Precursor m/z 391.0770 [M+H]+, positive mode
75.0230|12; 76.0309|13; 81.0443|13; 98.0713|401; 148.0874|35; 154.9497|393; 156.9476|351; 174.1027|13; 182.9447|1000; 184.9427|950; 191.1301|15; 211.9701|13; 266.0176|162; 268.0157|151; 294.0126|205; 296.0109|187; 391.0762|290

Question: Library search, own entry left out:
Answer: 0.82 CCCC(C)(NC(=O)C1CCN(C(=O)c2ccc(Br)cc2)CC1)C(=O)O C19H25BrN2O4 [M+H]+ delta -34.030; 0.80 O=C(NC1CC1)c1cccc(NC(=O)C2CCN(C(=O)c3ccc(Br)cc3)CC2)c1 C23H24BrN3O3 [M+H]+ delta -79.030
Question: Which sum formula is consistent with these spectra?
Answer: C17H19BrN4O2
Question: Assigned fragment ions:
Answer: 182.9447 C7H4BrO+, 154.9497 C6H4Br+, 98.0713 C4H8N3+
Question: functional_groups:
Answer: amide, benzene ring, piperidine, pyrazole, aryl bromide
Question: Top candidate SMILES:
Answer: n1(C)ccc(NC(=O)C2CCN(C(=O)c3ccc(Br)cc3)CC2)n1
Question: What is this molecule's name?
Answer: 1-(4-bromobenzoyl)-N-(1-methyl-1H-pyrazol-3-yl)piperidine-4-carboxamide
Question: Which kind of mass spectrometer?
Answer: Bruker timsTOF Pro 2
Question: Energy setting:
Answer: stepped 20/40/60 eV
Question: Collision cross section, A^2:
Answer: 182.9
